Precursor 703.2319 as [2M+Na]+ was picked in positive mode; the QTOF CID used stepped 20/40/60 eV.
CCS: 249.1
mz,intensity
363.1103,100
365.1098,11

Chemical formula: C14H20N4O4S. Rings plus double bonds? 7.
